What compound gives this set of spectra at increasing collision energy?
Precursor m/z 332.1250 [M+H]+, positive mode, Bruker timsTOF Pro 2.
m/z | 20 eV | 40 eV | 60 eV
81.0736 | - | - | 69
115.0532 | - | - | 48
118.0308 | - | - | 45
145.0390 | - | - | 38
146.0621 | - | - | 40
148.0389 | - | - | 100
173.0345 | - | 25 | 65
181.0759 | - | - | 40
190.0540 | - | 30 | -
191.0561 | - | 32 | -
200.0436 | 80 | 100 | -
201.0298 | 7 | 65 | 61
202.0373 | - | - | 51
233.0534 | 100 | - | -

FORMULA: C16H17N3O5
SMILES: n1oc(C2(C(N)=O)CCC2)nc1COc1cccc(C(=O)OC)c1
